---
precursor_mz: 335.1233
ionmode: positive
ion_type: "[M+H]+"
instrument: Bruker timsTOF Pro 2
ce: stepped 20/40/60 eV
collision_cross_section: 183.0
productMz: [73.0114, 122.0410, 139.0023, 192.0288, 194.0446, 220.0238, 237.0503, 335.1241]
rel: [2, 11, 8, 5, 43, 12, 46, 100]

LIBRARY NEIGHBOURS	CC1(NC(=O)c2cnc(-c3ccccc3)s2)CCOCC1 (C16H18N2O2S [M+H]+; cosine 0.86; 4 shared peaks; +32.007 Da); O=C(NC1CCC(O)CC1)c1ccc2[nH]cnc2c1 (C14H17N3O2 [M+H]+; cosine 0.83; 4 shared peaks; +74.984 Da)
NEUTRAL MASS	334.1151
CANDIDATE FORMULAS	C12H14F4N6O (-1.5 ppm), C17H19FN2O2S (+2.7 ppm), C12H20ClFN6S (+5.2 ppm), C12H14N8O4 (+6.7 ppm), C14H20F6S (-8.9 ppm); 78 CHNOPSFCl formulas within 10 ppm
FORMULA	C17H19FN2O2S
FRAGMENTS	237.0503 C11H10FN2OS+; 220.0238 C11H7FNOS+; 194.0446 C10H9FNS+; 192.0288 C10H7FNS+
SMILES	Cc1nc(-c2ccc(F)cc2)sc1C(=O)NC1(CO)CCCC1
